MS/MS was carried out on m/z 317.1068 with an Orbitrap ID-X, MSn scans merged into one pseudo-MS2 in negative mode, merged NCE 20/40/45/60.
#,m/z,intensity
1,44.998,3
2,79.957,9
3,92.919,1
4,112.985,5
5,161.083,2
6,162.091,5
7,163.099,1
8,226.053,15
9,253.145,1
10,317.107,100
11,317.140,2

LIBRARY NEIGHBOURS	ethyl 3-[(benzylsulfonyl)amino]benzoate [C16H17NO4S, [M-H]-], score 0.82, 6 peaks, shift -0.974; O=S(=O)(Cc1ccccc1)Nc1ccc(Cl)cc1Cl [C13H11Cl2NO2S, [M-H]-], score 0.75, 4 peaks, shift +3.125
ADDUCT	[M-H]-
CANDIDATE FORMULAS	C14H20ClFN2O3 (-1.8 ppm), C15H18N4O2S (-3.1 ppm), C11H20F2O8 (+4.6 ppm); 29 CHNOPSFCl formulas within 5 ppm
FORMULA	C15H18N4O2S
SMILES	O=S(=O)(Cc1ccccc1)Nc1cnc(N2CCCC2)nc1
